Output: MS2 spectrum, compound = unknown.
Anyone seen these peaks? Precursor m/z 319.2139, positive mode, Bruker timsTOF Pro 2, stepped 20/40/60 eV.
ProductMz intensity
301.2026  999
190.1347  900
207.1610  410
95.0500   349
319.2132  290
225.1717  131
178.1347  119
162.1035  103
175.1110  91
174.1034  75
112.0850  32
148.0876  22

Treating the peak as [M+H]+ leaves a neutral of 319.2139 - 1.0073 = 318.2066 Da.
Neutral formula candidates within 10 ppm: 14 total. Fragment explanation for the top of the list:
C14H27FN4O3 -0.3 ppm, 83%
C15H31N2O3P -1.9 ppm, 96%
C16H31ClN2O2 -2.5 ppm, 85%
C17H26N4O2 +3.3 ppm, 99%
C10H23FN10O +8.1 ppm, 98%
Fragment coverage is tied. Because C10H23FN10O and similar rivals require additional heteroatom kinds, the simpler C17H26N4O2 is chosen (+3.3 ppm; RDBE 7).
MS2 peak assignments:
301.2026 C17H25N4O+, loss of water (H2O)
225.1717 C11H21N4O+, loss of C6H6O
207.1610 C11H19N4+, loss of C6H8O2
190.1347 C11H16N3+, loss of C6H11NO2
95.0500 C6H7O+, loss of C11H20N4O
Likely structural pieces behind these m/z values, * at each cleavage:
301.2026 *C1CC(c2nnc(C(C)C)[nH]2)CC1CNC(=O)C=C1CCC1
225.1717 *NCC1CC(c2nnc(C(C)C)[nH]2)CC1O
207.1610 *NCC1CC(c2nnc(C(C)C)[nH]2)CC1*
190.1347 *CC1CC(c2nnc(C(C)C)[nH]2)CC1*
We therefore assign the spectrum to CC(C)c1nnc(C2CC(O)C(CNC(=O)C=C3CCC3)C2)[nH]1, a compound of formula C17H26N4O2.
